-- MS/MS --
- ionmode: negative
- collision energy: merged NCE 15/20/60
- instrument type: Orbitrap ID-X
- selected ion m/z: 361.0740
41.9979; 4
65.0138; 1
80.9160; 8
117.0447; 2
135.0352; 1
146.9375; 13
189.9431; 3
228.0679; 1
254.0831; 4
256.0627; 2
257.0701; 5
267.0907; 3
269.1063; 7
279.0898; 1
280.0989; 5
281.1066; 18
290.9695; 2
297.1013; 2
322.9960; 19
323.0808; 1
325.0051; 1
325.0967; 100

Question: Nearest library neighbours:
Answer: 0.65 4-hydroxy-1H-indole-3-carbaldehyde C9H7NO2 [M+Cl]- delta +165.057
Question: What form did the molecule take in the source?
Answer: [M+Cl]-
Question: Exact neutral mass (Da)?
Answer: 326.1055
Question: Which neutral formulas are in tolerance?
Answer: C13H24ClO5P (-1.2 ppm), C14H24Cl2O4 (-1.7 ppm), C8H19ClN8O2S (+1.8 ppm), C21H14N2O2 (-2.8 ppm), C14H19F4O2P (-3.9 ppm); 30 CHNOPSFCl formulas within 5 ppm
Question: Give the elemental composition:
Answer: C21H14N2O2
Question: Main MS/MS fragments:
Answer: 325.0967 C21H13N2O2-; 281.1066 C20H13N2-; 280.0989 C20H12N2-
Question: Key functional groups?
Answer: phenol, nitrile, benzene ring, indole
Question: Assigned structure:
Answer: N#Cc1c[nH]c2ccc(-c3ccc(-c4c(O)cccc4O)cc3)cc12
